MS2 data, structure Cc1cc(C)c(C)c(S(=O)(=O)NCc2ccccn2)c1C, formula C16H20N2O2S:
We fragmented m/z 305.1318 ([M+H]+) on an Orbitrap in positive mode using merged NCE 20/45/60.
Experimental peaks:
+ (0-5%): 80.0492 [C5H6N+],111.0313,118.0775 [C9H10+],131.0854 [C10H11+],134.1089 [C10H14+],161.1073. ++ (5-30%): 91.0540,105.0696,108.0680 [C6H8N2+],110.0599,151.1117. +++ (30-100%): 79.0414 [C5H5N+],107.0602 [C6H7N2+],133.1011 [C10H13+],171.0223 [C6H7N2O2S+],305.1321 [C16H21N2O2S+].
